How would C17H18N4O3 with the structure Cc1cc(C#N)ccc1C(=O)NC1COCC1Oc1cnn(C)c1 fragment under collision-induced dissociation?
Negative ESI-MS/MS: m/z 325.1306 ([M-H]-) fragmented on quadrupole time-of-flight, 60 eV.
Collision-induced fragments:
tall, above 30% of base peak: 116.051 | medium, 5-30%: 82.017 / 82.030 / 90.034 / 97.041 | short, below 5%: 70.030 / 139.033 / 140.052 / 167.064 / 183.055 / 197.069
CCS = 175.4
